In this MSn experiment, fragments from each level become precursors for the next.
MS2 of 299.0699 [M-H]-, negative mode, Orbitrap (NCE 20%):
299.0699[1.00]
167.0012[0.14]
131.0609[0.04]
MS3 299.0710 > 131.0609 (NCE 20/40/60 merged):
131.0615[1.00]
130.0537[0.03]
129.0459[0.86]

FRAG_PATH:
C15H12ClN4O- -(C7H5ClN2O)-> C8H7N2-
Q: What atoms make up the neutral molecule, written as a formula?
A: C15H13ClN4O
Q: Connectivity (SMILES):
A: O=C(Cc1c[nH]c2ncccc12)NCc1cc(Cl)ccn1
